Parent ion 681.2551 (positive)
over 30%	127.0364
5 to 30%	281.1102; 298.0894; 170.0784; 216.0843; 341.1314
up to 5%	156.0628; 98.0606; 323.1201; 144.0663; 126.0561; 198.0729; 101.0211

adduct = [2M+H]+
neutral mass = 340.1235
formula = C16H18F2N2O4
fragments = 98.0606 C5H8NO+
smiles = CN1CC(C(=O)N(CCC(=O)O)Cc2ccc(F)c(F)c2)CC1=O
name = 3-{N-[(3,4-difluorophenyl)methyl]-1-(1-methyl-5-oxopyrrolidin-3-yl)formamido}propanoic acid
instrument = Bruker timsTOF Pro 2
collision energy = 60 eV
ccs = 247.0
